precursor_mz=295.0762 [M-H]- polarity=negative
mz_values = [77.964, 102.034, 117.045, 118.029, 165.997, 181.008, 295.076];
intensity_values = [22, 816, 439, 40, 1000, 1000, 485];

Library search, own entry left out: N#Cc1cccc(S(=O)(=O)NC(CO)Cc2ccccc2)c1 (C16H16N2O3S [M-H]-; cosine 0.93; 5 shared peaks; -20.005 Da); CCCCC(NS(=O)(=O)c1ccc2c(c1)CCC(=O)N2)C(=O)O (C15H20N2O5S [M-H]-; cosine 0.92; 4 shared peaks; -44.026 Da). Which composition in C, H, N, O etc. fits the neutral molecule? C13H16N2O4S. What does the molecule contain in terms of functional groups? carboxylic acid; nitrile; sulfonamide; benzene ring. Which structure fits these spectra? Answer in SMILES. CC(C)CC(NS(=O)(=O)c1cccc(C#N)c1)C(=O)O. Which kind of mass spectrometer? Bruker timsTOF Pro 2. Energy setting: stepped 20/40/60 eV. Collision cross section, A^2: 164.4.
